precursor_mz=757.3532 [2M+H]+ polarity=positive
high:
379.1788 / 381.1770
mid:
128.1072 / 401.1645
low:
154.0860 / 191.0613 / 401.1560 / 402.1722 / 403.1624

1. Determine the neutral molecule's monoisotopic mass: 378.1710
2. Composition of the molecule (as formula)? C20H27ClN2O3
3. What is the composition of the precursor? C40H55Cl2N4O6+
4. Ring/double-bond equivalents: 8
5. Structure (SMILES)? O=C(NCC1(c2cccc(Cl)c2)CCOCC1)N1CC(C2CCOC2)C1
6. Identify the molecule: N-{[4-(3-chlorophenyl)oxan-4-yl]methyl}-3-(oxolan-3-yl)azetidine-1-carboxamide
7. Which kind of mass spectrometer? Bruker timsTOF Pro 2
8. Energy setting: stepped 20/40/60 eV
9. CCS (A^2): 275.1
